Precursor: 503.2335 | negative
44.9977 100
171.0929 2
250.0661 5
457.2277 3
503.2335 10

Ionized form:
[M+HCOO]-
Monoisotopic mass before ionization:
458.2352
Which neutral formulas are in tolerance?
C24H34N4O3S (+0.3 ppm), C20H37ClF2N2O5 (-1.3 ppm), C19H34F4N4O2S (+3.1 ppm), C25H35N2O4P (+4.0 ppm), C15H33F2N8O4P (+4.9 ppm); 71 CHNOPSFCl formulas within 5 ppm
Give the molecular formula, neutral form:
C24H34N4O3S
Please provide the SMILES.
Cc1nn(-c2ccccc2)c(C)c1S(=O)(=O)N1CCC(C(=O)NC2CCCCCC2)CC1
Instrument:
Orbitrap ID-X
Which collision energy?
stepped or merged NCE 15/20/60
